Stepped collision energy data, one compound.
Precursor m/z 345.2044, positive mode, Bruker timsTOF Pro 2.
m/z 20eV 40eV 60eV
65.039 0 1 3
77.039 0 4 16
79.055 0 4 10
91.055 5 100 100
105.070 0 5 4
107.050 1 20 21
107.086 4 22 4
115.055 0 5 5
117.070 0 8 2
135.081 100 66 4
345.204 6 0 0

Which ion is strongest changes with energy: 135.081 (C9H11O+) at the low end, 91.055 (C7H7+) at the high end.
Precursor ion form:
[M+H]+
Assign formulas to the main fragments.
135.081 C9H11O+, 107.086 C8H11+, 107.050 C7H7O+, 91.055 C7H7+, 77.039 C6H5+
Formula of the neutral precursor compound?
C17H24N6O2
Assigned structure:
CCOc1ccccc1CN1CCN(C(=O)Cn2cnnn2)C(C)C1
